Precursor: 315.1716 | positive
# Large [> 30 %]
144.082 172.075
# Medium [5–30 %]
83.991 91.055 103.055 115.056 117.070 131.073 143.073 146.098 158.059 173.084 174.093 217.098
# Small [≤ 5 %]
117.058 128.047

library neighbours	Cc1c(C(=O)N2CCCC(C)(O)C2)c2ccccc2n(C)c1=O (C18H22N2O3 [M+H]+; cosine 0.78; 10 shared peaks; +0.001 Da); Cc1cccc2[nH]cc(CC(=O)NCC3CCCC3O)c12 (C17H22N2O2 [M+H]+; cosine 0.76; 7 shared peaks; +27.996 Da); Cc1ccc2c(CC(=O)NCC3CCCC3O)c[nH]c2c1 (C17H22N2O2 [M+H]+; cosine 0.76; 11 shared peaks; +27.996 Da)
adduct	[M+H]+
formula	C18H22N2O3
fragments	174.093 C11H12NO+, 173.084 C11H11NO+, 172.075 C11H10NO+, 144.082 C10H10N+, 131.073 C9H9N+
groups	amide, alcohol, benzene ring, pyridine
smiles	c1(=O)c(C)c(C(=O)NC(CO)C2CCC2)c2ccccc2n1C
name	N-(1-cyclobutyl-2-hydroxyethyl)-1,3-dimethyl-2-oxo-1,2-dihydroquinoline-4-carboxamide
instrument	Bruker timsTOF Pro 2
collision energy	60 eV
ccs	174.8
